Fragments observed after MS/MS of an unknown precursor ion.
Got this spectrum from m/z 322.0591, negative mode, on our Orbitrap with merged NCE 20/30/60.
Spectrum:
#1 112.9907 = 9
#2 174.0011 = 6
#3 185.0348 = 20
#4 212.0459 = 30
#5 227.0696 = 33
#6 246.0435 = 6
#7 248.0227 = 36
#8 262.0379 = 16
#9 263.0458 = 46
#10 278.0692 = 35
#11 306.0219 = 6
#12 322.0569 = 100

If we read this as [M-H]-, the neutral should be 322.0591 + 1.0073 = 323.0664 Da.
Accurate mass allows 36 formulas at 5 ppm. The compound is C14H14ClN3O4 (-2.8 ppm, 9 rings plus double bonds).
Peak-by-peak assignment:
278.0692 C13H13ClN3O2-, loss of carbon dioxide (CO2)
262.0379 C12H9ClN3O2-, loss of C2H4O2
248.0227 C11H7ClN3O2-, loss of C3H6O2 (methyl acetate or propionic acid)
246.0435 C12H9ClN3O-, loss of C2H4O3
112.9907 C4H2ClN2-, loss of C10H11NO4
Each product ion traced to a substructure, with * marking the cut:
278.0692 *c1ncc(Cl)nc1NCc1ccc(OC)cc1OC
112.9907 *c1ncc(Cl)nc1*
The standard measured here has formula C14H14ClN3O4 and structure COc1ccc(CNc2nc(Cl)cnc2C(=O)O)c(OC)c1.
